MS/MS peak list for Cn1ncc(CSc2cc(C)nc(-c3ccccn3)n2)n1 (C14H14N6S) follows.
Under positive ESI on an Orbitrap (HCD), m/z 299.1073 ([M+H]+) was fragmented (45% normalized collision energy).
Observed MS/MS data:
• [96.0554,100]
• [69.0445,11]
• [203.0515,6]
• [114.0661,3]
• [204.0594,2]
